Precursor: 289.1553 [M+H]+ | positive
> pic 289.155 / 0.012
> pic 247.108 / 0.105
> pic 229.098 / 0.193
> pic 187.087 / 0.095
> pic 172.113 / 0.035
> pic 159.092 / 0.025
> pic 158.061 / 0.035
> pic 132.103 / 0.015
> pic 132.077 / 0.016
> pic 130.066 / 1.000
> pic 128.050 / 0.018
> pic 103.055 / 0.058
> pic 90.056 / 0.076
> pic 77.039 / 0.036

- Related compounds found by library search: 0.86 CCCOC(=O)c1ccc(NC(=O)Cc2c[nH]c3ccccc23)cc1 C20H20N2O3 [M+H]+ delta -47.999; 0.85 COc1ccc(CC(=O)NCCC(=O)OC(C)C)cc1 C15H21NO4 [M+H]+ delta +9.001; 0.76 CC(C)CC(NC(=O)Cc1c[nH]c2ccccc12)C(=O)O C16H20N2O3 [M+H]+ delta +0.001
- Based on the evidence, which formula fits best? C16H20N2O3
- Losses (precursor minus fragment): C3H6 (propene) to 247.108
- What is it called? propan-2-yl 3-[2-(1H-indol-3-yl)acetamido]propanoate
- Assigned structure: CC(C)OC(=O)CCNC(=O)Cc1c[nH]c2ccccc12
- Instrument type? Bruker timsTOF Pro 2
- CE: stepped 20/40/60 eV
- CCS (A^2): 171.9
